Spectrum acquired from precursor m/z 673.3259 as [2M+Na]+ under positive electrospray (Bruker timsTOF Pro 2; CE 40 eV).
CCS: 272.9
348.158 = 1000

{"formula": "C20H23NO3"}
